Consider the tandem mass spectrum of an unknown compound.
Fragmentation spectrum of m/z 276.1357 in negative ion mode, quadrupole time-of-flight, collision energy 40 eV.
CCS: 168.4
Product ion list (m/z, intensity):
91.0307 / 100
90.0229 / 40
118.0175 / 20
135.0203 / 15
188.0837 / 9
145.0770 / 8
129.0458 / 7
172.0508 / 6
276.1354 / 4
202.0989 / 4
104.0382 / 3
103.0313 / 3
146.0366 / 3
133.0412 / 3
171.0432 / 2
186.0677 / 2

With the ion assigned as [M-H]-, the free molecule has mass 276.1357 + 1.0073 = 277.1430.
Candidate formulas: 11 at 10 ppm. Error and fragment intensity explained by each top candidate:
C14H19N3O3 +1.2 ppm, 100%
C12H21F2N3S +2.0 ppm, 64%
C8H20N7O2P +4.9 ppm, 87%
C12H16FN7 -7.7 ppm, 78%
In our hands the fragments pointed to C14H19N3O3: +1.2 ppm, RDBE 7.
The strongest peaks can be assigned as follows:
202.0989 C11H12N3O-, loss of C3H6O2
188.0837 C10H10N3O-, loss of C4H8O2
172.0508 C9H6N3O-, loss of C5H12O2
145.0770 C9H9N2-, loss of C5H9NO3
118.0175 C6H2N2O-, loss of C8H16NO2
104.0382 C6H4N2-, loss of C8H14NO3
91.0307 C5H3N2-, loss of C9H15NO3
90.0229 C5H2N2-, loss of C9H16NO3
The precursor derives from 5-[6-(methoxymethyl)-2,2-dimethylmorpholine-4-carbonyl]-1H-pyrrole-3-carbonitrile (C14H19N3O3), SMILES COCC1CN(C(=O)c2cc(C#N)c[nH]2)CC(C)(C)O1.
